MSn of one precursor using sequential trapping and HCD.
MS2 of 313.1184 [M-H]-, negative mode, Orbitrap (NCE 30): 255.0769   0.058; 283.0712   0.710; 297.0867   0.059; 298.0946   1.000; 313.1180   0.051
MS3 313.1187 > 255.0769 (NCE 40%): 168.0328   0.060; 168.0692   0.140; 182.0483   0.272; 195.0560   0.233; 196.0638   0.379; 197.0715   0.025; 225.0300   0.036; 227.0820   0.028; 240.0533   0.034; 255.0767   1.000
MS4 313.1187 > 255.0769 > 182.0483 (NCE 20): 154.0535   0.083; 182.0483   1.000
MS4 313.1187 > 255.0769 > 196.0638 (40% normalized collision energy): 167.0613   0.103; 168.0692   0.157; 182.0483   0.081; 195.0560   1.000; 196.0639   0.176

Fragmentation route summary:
C17H17N2O4- -(C3H6O)-> C14H11N2O3- -(C2H3O2)-> C12H8N2O-
- Which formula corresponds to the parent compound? C17H18N2O4
- Is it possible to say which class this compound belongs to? Pyridoindoles
- Please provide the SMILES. O=C(OC)c1ncc2[nH]c3cc(OC)c(OC)cc3c2c1CC
- Title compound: DMCM
